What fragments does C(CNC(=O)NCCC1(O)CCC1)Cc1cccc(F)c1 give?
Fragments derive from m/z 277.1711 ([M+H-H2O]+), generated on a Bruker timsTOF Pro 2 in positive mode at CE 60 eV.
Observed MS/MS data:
109.0449  1.00
83.0279  0.23
135.0593  0.18
